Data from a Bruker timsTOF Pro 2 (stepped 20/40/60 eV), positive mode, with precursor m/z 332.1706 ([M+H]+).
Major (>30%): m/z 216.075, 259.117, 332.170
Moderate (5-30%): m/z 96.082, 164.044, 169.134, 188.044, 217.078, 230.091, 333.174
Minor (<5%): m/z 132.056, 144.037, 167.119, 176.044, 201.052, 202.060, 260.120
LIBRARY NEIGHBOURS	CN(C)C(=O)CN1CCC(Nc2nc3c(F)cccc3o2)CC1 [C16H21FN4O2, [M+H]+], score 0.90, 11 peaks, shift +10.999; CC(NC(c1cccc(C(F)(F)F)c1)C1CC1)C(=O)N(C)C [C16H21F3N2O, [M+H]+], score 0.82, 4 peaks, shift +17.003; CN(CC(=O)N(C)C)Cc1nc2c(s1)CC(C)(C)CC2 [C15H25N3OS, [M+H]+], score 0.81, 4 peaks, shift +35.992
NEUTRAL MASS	331.1620
FORMULA	C14H20F3N5O
FRAGMENTS	259.117 C11H14F3N4+, 216.075 C9H9F3N3+, 96.082 C6H10N+
NAME	N,N-dimethyl-2-(4-{[6-(trifluoromethyl)pyridazin-3-yl]amino}piperidin-1-yl)acetamide
SMILES	CN(C)C(=O)CN1CCC(Nc2ccc(C(F)(F)F)nn2)CC1
